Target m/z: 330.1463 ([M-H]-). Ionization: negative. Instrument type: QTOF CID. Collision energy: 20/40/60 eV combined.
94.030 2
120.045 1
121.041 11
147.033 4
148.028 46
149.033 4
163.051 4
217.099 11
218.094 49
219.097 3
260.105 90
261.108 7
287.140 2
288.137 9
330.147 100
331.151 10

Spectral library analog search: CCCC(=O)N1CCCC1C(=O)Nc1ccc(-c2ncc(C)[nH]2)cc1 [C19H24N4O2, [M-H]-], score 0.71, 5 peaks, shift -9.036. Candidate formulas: C17H21N3O4 (+1.1 ppm), C9H25N5O6S (+3.1 ppm), C14H28ClF2NOS (-3.8 ppm), C10H26FN5O2S2 (+7.2 ppm), C20H23ClFN (+9.9 ppm); 45 CHNOPSFCl formulas within 10 ppm. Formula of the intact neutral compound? C17H21N3O4. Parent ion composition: C17H20N3O4-. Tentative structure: CC(C)C(=O)N1CCCC1C(=O)Nc1ccc2c(c1)NC(=O)CO2. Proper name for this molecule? 1-(2-methylpropanoyl)-N-(3-oxo-3,4-dihydro-2H-1,4-benzoxazin-6-yl)pyrrolidine-2-carboxamide.
